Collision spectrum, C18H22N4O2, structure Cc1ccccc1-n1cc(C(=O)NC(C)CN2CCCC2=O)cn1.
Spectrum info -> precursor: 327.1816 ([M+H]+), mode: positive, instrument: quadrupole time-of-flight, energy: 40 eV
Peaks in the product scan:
strong (>30%): 185.0718
medium (5-30%): 126.0923 125.1086
weak (<5%): 157.0769 130.0662
CCS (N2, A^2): 185.8
